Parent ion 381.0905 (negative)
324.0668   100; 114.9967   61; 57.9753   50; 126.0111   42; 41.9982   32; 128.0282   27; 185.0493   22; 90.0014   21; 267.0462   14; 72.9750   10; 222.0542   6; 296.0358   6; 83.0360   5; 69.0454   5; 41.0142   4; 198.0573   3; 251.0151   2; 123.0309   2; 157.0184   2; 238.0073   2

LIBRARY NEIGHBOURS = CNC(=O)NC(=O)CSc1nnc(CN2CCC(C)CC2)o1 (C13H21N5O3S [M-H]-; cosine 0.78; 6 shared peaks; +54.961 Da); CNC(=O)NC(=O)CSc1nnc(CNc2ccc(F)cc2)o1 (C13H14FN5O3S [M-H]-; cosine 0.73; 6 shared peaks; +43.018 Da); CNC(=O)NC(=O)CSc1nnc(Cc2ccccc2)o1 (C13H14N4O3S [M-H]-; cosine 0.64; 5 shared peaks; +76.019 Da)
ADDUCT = [M-H]-
FORMULA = C15H19ClN6O2S
FRAGMENTS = 128.0282 C4H6N3S-, 126.0111 C6H5ClN-, 114.9967 C3H3N2OS-, 57.9753 CNS-, 41.9982 CNO-
DIAGNOSTIC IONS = 41.9982 = cyanate
GROUPS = amide; imide; aniline nitrogen; urea; thioether; benzene ring; aryl chloride
SMILES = CCn1c(CNc2cccc(Cl)c2)nnc1SCC(=O)NC(=O)NC
INSTRUMENT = Orbitrap ID-X, MSn scans merged into one pseudo-MS2
COLLISION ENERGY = NCE 15/20/40/60 merged
